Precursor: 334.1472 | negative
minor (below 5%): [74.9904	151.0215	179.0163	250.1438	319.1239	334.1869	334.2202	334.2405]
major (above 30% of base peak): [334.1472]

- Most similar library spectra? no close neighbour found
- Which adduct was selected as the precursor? [M-H]-
- What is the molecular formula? C18H25NO3S
- Anyone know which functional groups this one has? lactam, ketone, thiophene
- Which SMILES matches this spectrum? CCCCC(CC)CN1C(=O)C(O)=C(C(C)=O)C1c1cccs1
- Instrument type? Orbitrap ID-X
- Collision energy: NCE 20
